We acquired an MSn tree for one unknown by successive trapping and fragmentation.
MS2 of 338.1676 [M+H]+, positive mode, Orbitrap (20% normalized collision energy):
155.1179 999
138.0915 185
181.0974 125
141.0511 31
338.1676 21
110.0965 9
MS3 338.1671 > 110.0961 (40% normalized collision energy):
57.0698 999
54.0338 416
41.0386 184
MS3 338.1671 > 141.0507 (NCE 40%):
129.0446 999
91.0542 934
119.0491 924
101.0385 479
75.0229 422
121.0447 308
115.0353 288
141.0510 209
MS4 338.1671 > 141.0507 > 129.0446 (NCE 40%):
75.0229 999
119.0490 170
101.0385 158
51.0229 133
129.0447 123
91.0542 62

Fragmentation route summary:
C17H22F2N3O2+ -(C10H10F2N2O2)-> C7H12N+
C17H22F2N3O2+ -(C9H15N3O2)-> C8H7F2+
What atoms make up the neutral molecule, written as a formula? C17H21F2N3O2. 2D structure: CC(NC(=O)NCc1nc(C(C)(C)C)co1)c1cccc(F)c1F.
